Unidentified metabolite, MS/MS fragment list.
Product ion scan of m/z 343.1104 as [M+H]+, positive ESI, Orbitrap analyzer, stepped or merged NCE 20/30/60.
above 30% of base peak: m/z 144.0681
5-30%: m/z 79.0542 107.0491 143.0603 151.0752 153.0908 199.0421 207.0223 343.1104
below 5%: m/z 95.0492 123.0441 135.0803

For [M+H]+ the neutral molecule weighs 343.1104 - 1.0073 = 342.1031.
Mass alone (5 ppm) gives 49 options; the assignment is C18H18N2O3S, error -2.0 ppm, RDBE 11.
Fragment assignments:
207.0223 C9H7N2O2S+, loss of C9H12O
199.0421 C9H11O3S+, loss of C9H8N2
144.0681 C9H8N2+, loss of C9H11O3S
143.0603 C9H7N2+, loss of C9H12O3S
107.0491 C7H7O+, loss of C11H12N2O2S
The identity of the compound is CCOc1cc(C)ccc1S(=O)(=O)Nc1cccc2cccnc12, formula C18H18N2O3S.
